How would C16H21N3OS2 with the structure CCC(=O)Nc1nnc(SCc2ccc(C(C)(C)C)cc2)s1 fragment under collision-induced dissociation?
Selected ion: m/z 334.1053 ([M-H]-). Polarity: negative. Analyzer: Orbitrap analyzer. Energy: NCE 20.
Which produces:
strong (>30%): 186.9868 [C5H5N3OS2-]
medium (5-30%): 97.0401 130.9609 [C2HN3S2-] 334.1035 [C16H20N3OS2-]
